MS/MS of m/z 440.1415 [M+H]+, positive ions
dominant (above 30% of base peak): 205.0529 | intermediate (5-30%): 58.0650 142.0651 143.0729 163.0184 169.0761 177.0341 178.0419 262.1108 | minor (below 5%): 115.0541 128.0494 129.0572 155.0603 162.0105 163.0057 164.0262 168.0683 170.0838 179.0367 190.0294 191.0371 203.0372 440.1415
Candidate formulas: C23H23Cl2N5 (+2.7 ppm), C19H26F4NO2PS (-3.6 ppm), C22H22F4NO2P (+4.1 ppm), C21H19ClFN7O (+4.2 ppm); 122 CHNOPSFCl formulas within 5 ppm. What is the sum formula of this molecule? C23H23Cl2N5. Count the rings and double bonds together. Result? 14. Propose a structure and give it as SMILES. CN(CCNc1ccnc2cc(Cl)ccc12)CCNc1ccnc2cc(Cl)ccc12. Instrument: Orbitrap ID-X, MSn scans merged into one pseudo-MS2. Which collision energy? stepped or merged NCE 20/40/45/60.
